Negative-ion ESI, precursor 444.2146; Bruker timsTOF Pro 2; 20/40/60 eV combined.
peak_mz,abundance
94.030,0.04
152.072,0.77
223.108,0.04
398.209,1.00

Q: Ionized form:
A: [M+HCOO]-
Q: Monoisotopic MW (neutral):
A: 399.2158
Q: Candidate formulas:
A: C22H29N3O4 (+1.5 ppm), C21H34ClNO4 (-3.1 ppm), C25H31ClFN (+8.7 ppm); 64 CHNOPSFCl formulas within 10 ppm
Q: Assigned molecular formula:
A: C22H29N3O4
Q: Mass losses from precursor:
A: CH2O2 (formic acid from the adduct) to 398.209
Q: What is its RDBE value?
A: 10
Q: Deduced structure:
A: CC(C(=O)NCc1cccnc1OC1CCCC1)N1C(=O)C2CCCCC2C1=O
